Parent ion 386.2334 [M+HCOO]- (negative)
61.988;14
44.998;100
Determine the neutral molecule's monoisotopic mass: 341.2355. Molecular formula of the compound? C22H31NO2. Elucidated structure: CCCC(NC(CCC)C(O)c1ccccc1)C(O)c1ccccc1. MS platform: Orbitrap ID-X. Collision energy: NCE 60%.
